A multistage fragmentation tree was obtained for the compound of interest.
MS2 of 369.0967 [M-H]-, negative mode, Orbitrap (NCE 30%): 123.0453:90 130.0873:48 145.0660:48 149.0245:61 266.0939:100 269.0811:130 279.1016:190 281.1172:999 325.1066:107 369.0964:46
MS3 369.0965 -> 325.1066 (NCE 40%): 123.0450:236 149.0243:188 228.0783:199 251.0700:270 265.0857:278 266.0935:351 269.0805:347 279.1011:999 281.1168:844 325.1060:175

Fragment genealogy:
C20H17O7- -(CO2)-> C19H17O5-
{"formula": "C20H18O7", "class": "Phenylpropanoids and polyketides > Depsides and depsidones", "smiles": "CC=C(C)c1c2c(c(C)c(O)c1C(=O)O)OC(=O)c1c(C)cc(O)cc1O2", "name": "aspergillusidone A"}
